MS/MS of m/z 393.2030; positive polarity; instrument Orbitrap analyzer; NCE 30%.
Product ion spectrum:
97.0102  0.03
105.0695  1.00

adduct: [M+H]+
neutral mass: 392.1961
candidate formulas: C13H25F5N6O2 (-0.5 ppm), C21H24N6O2 (-0.9 ppm), C20H34ClFO2S (+1.3 ppm); 47 CHNOPSFCl formulas within 5 ppm
formula: C21H24N6O2
precursor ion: C21H25N6O2+
fragments: 105.0695 C8H9+
smiles: CCc1cc(CC)n(-c2nc3c(c(=O)[nH]c(=O)n3C)n2Cc2ccccc2C)n1
